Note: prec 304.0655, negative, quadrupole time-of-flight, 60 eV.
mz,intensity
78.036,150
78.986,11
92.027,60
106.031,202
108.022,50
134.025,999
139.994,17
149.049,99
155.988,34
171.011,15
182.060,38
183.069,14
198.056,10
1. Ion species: [M-H]-
2. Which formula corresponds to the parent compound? C15H15NO4S
3. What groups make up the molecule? amide, sulfone, benzene ring
4. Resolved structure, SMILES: CC(=O)Nc1ccc(Oc2ccc(S(C)(=O)=O)cc2)cc1
